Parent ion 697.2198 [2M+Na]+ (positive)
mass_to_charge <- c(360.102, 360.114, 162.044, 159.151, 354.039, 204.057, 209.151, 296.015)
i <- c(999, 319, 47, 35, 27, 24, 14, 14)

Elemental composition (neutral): C17H20FNO3S. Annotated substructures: sulfone, methoxy, aniline nitrogen, benzene ring, aryl fluoride. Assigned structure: COc1cc(C(C)Nc2ccc(C)c(F)c2)ccc1S(C)(=O)=O. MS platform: Bruker timsTOF Pro 2. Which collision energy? 60 eV. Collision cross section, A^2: 250.5.
